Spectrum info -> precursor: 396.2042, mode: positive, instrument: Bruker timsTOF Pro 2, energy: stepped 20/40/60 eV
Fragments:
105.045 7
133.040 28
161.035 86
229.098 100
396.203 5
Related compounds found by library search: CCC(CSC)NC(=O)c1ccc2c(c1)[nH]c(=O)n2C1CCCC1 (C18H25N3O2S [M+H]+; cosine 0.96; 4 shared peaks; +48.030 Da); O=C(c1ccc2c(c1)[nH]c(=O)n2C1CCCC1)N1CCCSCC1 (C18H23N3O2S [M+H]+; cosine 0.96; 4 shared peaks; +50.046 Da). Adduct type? [M+H]+. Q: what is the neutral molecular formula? C21H25N5O3. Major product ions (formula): 229.098 C13H13N2O2+, 161.035 C8H5N2O2+, 133.040 C7H5N2O+, 105.045 C6H5N2+. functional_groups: amide; benzene ring; imidazole. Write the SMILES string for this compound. Cc1nc(C2(NC(=O)c3ccc4c(c3)[nH]c(=O)n4C3CCCC3)CCCC2)no1.
